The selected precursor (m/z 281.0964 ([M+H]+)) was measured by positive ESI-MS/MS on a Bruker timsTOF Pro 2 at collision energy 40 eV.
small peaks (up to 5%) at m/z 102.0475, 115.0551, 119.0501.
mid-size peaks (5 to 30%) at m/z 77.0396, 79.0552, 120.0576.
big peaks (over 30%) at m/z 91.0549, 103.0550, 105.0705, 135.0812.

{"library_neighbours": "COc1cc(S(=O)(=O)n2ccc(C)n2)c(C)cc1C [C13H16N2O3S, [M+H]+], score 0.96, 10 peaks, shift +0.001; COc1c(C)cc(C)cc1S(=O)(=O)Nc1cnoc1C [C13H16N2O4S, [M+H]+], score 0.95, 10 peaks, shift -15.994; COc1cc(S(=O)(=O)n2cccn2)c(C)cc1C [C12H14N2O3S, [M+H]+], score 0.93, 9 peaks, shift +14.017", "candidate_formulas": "C13H16N2O3S (+3.4 ppm), C12H19Cl2FN2 (-6.5 ppm), C10H20N2O3S2 (-8.6 ppm); 35 CHNOPSFCl formulas within 10 ppm", "formula": "C13H16N2O3S", "fragments": "135.0812 C9H11O+; 120.0576 C8H8O+; 105.0705 C8H9+; 103.0550 C8H7+; 91.0549 C7H7+", "diagnostic_ions": "77.0396 = phenyl", "groups": "methoxy; benzene ring; imidazole", "smiles": "COc1cc(S(=O)(=O)n2cnc(C)c2)c(C)cc1C"}
